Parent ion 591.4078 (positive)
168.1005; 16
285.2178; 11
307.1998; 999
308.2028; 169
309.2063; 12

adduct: [2M+Na]+
formula: C15H28N2O3
smiles: O=C(NC1CCCCCC1)N1CCC(OCCO)CC1
name: N-cycloheptyl-4-(2-hydroxyethoxy)piperidine-1-carboxamide
instrument: Bruker timsTOF Pro 2
collision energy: stepped 20/40/60 eV
ccs: 241.9
